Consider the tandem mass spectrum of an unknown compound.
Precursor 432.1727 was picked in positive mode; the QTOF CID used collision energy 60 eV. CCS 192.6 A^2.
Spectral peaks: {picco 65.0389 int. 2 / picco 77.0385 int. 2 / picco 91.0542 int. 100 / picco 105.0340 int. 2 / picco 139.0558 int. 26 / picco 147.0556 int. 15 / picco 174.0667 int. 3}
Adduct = [M+H]+
Formula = C25H22FN3O3
Groups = amide; methoxy; benzene ring; pyrimidine; aryl fluoride
Smiles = COc1ccc(CC(=O)N(Cc2ccccc2)Cc2nc3ccccc3c(=O)[nH]2)cc1F
